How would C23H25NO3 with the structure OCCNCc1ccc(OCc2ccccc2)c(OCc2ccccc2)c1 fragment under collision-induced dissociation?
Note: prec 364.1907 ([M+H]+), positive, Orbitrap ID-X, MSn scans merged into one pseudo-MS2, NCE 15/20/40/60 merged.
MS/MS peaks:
strong (>30%): 91.0540 [C7H7+] 165.0698 [C13H9+] 166.0776 [C13H10+] 181.1010 [C14H13+]
medium (5-30%): 51.0229 65.0384 123.0439 141.0697
